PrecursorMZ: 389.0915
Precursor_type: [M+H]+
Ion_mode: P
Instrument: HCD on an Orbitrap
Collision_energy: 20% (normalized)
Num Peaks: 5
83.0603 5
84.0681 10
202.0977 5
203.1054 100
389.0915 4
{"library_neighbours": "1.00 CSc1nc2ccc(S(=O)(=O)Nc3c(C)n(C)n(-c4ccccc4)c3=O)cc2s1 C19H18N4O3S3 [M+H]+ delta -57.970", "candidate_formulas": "C22H16ClF3O (+0.1 ppm), C17H16N4O5S (+0.2 ppm), C14H18Cl2F4N4 (-0.6 ppm), C19H13N6O2P (+1.2 ppm), C10H22ClN6O4PS (-1.8 ppm); 95 CHNOPSFCl formulas within 5 ppm", "formula": "C17H16N4O5S", "fragments": "202.0977 C11H12N3O+, 84.0681 C4H8N2+, 83.0603 C4H7N2+", "smiles": "Cc1c(NS(=O)(=O)c2ccccc2[N+](=O)[O-])c(=O)n(-c2ccccc2)n1C"}
